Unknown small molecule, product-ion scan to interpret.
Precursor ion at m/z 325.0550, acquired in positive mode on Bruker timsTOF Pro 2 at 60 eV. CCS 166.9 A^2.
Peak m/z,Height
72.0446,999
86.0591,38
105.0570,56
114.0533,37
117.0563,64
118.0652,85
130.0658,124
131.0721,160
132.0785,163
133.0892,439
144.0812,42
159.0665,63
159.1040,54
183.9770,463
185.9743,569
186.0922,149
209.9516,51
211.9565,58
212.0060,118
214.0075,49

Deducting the [M+H]+ adduct from the precursor gives 325.0550 - 1.0073 = 324.0477 Da.
The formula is C14H17BrN2O2 (+1.2 ppm, RDBE 7).
Subformula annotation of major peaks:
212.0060 C9H11BrN+, loss of C5H7NO2
186.0922 C12H12NO+, loss of C2H6BrNO
159.1040 C11H13N+, loss of C3H5BrNO2
159.0665 C10H9NO+, loss of C4H9BrNO
133.0892 C9H11N+, loss of C5H7BrNO2
132.0785 C9H10N+, loss of C5H8BrNO2
131.0721 C9H9N+, loss of C5H9BrNO2
130.0658 C9H8N+, loss of C5H10BrNO2
72.0446 C3H6NO+, loss of C11H12BrNO
Compound: N-[3-(6-bromo-1,2,3,4-tetrahydroquinolin-1-yl)-3-oxopropyl]acetamide. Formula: C14H17BrN2O2. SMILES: CC(=O)NCCC(=O)N1CCCc2cc(Br)ccc21.
